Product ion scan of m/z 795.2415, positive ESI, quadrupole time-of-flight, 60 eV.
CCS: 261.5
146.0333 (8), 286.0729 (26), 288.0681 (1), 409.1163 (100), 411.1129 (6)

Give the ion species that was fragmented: [2M+Na]+. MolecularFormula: C18H19ClN6O2. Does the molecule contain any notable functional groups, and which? urea, benzene ring, piperidine, pyrazole, aryl chloride. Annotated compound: 3-[3-(4-chlorophenyl)-1,2,4-oxadiazol-5-yl]-N-(1-methyl-1H-pyrazol-3-yl)piperidine-1-carboxamide. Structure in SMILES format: Cn1ccc(NC(=O)N2CCCC(c3nc(-c4ccc(Cl)cc4)no3)C2)n1.
